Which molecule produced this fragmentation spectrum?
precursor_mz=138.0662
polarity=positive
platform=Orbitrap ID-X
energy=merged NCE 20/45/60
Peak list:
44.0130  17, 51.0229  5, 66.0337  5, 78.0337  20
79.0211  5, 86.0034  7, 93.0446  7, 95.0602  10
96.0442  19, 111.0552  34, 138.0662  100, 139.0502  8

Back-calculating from [M+H]+, 138.0662 - 1.0073 yields a neutral mass of 137.0589 Da.
One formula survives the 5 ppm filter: C6H7N3O, +0.1 ppm off, RDBE 5.
Reading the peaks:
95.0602 C5H7N2+, loss of isocyanic acid (CHNO)
93.0446 C5H5N2+, loss of formamide (or NH3 + CO) (CH3NO)
78.0337 C5H4N+, loss of CH4N2O
44.0130 CH2NO+, loss of C5H6N2
Predicted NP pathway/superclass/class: Alkaloids; Peptide alkaloids
Identification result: 6-aminonicotinamide (C6H7N3O) with SMILES NC(=O)c1ccc(N)nc1.
